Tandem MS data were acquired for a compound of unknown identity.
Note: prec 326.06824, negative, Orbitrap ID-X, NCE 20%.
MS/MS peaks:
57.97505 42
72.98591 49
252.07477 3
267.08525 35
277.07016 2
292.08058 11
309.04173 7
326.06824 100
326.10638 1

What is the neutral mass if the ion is [M-H]-? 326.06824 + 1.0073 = 327.0755 Da.
Q: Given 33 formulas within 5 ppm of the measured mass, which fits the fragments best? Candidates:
C15H18FNO2S2 -2.4 ppm, 37%
C13H12F3N5S -3.2 ppm, 39%
C9H18ClN5O4S -3.9 ppm, 39%
Result: C13H12F3N5S (-3.2 ppm, RDBE 9). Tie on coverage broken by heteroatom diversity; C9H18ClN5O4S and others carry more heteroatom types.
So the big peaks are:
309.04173 C13H8F3N4S-, loss of ammonia (H3N)
267.08525 C12H10F3N4-, loss of CHNS
72.98591 CHN2S-, loss of C12H10F3N3
57.97505 CNS-, loss of C12H11F3N4
Substructure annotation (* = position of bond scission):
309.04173 *C(=S)NNc1nc(-c2cccc(C)c2)cc(C(F)(F)F)n1
267.08525 *NNc1nc(-c2cccc(C)c2)cc(C(F)(F)F)n1
72.98591 *NC(N)=S
Final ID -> Cc1cccc(-c2cc(C(F)(F)F)nc(NNC(N)=S)n2)c1 | C13H12F3N5S
